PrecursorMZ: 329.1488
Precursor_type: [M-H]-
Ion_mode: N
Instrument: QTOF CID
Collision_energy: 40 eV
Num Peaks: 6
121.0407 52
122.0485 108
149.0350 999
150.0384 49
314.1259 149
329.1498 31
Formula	C16H21F3N2O2
Smiles	COc1ccc(NC(=O)CC2CCC(C(F)(F)F)CC2)c(C)n1
